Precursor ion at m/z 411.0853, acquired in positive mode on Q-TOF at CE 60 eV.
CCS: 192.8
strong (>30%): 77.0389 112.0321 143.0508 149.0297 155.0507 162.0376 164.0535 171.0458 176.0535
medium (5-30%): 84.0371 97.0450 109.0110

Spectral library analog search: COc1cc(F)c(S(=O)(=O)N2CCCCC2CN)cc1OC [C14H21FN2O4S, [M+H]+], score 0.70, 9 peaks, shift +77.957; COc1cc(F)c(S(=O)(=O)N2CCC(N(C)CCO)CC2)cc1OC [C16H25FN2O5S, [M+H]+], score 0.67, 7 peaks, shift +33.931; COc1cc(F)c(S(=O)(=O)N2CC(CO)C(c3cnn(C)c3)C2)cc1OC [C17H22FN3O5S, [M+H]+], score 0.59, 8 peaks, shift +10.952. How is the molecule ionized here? [M+H]+. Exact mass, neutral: 410.0770. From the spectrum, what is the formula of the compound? C18H19FN2O4S2. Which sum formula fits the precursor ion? C18H20FN2O4S2+. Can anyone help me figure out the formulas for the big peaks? 176.0535 C7H11FNOS+, 162.0376 C9H8NS+, 155.0507 C8H8FO2+, 149.0297 C8H7NS+, 143.0508 C7H8FO2+, 112.0321 C6H5FO+, 97.0450 C6H6F+, 77.0389 C6H5+. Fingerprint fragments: 77.0389 = phenyl. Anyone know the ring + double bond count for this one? 10. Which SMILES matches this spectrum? COc1cc(F)c(S(=O)(=O)NCC(C)c2nc3ccccc3s2)cc1OC.
